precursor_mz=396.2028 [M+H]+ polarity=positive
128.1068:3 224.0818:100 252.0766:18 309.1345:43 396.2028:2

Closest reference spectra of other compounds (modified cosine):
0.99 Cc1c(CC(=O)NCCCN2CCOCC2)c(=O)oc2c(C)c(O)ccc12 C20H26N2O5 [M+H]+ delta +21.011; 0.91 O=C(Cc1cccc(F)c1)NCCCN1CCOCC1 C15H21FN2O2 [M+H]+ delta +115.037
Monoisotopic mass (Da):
395.1957
What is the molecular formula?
C21H25N5O3
Annotate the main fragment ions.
309.1345 C17H17N4O2+, 252.0766 C14H10N3O2+, 224.0818 C13H10N3O+
Compound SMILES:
c1ccccc1-n1c(=O)n(CC(=O)NCCCN2CCOCC2)c2cccnc21
Title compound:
N-[3-(MORPHOLIN-4-YL)PROPYL]-2-{2-OXO-3-PHENYL-1H,2H,3H-IMIDAZO[4,5-B]PYRIDIN-1-YL}ACETAMIDE
MS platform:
Orbitrap ID-X
CE:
NCE 45%
